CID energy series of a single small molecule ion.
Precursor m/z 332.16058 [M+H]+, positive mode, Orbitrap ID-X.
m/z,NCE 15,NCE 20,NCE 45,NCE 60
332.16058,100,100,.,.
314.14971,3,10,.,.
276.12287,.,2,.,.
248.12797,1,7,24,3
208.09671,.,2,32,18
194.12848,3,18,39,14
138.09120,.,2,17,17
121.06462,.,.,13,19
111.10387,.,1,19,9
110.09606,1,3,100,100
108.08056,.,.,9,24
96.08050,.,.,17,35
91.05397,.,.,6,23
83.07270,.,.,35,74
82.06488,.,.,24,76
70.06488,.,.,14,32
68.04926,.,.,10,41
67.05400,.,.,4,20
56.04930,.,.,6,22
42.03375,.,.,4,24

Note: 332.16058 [C17H22N3O4+] is the top peak at low CE, replaced by 110.09606 [C7H12N+] once the energy is high.
Question: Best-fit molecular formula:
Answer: C17H21N3O4
Question: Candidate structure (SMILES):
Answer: Cc1noc(C2CCCN(CCOc3cccc(C(=O)O)c3)C2)n1
